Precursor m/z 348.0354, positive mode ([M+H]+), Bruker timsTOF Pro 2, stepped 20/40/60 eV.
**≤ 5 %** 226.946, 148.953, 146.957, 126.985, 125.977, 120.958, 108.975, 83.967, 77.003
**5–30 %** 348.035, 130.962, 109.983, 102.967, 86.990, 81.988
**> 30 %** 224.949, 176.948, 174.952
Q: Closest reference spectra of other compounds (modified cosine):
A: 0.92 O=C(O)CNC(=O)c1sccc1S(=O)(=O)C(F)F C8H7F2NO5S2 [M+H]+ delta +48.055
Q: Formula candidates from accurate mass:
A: C19H10ClN3S (-0.8 ppm), C11H13F4NO3S2 (+2.4 ppm), C18H15Cl2NS (-6.1 ppm); 112 CHNOPSFCl formulas within 10 ppm
Q: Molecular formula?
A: C11H13F4NO3S2
Q: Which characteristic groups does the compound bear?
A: amide; sulfone; thiophene
Q: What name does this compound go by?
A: N-(2,2-difluoroethyl)-3-difluoromethanesulfonyl-N-propylthiophene-2-carboxamide
Q: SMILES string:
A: N(CCC)(CC(F)F)C(=O)c1sccc1S(=O)(=O)C(F)F
